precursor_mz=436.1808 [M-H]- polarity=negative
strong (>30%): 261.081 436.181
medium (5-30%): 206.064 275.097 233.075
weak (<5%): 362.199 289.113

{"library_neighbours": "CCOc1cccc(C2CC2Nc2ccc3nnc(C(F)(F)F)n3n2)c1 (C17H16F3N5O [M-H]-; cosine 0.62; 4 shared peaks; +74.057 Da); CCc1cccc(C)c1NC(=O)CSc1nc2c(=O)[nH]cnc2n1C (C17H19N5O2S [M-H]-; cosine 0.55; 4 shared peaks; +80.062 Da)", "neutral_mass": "437.1885", "formula": "C23H27N5O2S", "rdbe": "13", "smiles": "CCc1cccc(C)c1NC(=O)CSc1nnc(CNC(=O)c2cccc(C)c2)n1C", "instrument": "Orbitrap ID-X", "collision_energy": "20% (normalized)"}
